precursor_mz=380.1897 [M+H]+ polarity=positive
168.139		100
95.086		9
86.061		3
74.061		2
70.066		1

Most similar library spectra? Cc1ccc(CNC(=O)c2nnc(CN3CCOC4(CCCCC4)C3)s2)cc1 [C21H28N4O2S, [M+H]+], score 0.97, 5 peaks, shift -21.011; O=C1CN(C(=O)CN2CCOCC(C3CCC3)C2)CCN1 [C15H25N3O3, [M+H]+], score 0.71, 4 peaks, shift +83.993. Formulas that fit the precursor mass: C18H23F2N5O2 (+1.2 ppm), C14H28F3NO7 (+1.7 ppm), C12H28ClF2N5O4 (+6.9 ppm), C17H33NO4S2 (-7.1 ppm), C16H25N7O2S (+8.9 ppm); 60 CHNOPSFCl formulas within 10 ppm. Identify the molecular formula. C18H23F2N5O2. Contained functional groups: tertiary amine, benzene ring, morpholine. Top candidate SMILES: c1cc(-n2nnnc2CN2CCOC3(CCCCC3)C2)ccc1OC(F)F. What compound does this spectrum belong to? 4-({1-[4-(difluoromethoxy)phenyl]-1H-1,2,3,4-tetrazol-5-yl}methyl)-1-oxa-4-azaspiro[5.5]undecane. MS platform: Bruker timsTOF Pro 2. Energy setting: stepped 20/40/60 eV. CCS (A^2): 195.3.
